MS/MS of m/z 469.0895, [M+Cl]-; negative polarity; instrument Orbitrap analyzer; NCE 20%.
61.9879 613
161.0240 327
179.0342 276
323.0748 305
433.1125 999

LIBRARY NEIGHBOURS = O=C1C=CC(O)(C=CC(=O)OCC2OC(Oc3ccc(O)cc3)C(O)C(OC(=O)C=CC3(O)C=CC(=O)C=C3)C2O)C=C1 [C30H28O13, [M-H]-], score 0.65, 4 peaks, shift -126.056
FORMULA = C21H22O10
CLASS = Lipids and lipid-like molecules > Saccharolipids
SMILES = O=C1C=CC(O)(C=CC(=O)OCC2OC(Oc3ccc(O)cc3)C(O)C(O)C2O)C=C1
NAME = Robustaside D
MAIN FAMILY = Proteaceae
